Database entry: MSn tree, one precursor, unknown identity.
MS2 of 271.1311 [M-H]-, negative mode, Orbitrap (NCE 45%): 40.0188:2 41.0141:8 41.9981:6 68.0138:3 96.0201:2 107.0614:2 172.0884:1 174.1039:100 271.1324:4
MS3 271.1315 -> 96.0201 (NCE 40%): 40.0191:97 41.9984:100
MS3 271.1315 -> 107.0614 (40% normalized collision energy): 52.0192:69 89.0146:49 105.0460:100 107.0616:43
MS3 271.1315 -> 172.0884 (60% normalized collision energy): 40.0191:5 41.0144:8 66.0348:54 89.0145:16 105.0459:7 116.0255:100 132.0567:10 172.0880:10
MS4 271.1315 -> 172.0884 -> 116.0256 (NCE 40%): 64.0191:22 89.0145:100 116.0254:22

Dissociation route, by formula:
C13H15N6O- -(C10H13N3)-> C3H2N3O-
C13H15N6O- -(C3H5N3O)-> C10H10N3- -(C4H8)-> C6H2N3-
1. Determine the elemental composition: C13H16N6O
2. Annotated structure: O=c1[nH]nc(CNc2nc(C3CC3)nc3c2CCC3)[nH]1
